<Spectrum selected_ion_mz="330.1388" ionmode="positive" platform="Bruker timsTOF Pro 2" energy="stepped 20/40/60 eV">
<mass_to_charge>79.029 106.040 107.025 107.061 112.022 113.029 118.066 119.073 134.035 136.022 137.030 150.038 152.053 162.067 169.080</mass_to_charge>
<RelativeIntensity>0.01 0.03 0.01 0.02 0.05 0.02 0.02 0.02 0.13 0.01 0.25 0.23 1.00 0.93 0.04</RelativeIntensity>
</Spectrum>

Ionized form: [M+H]+. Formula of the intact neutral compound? C16H19N5OS. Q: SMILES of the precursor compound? Cc1csc(C(NC(=O)Nc2cnc(C3CC3)nc2)C2CC2)n1.
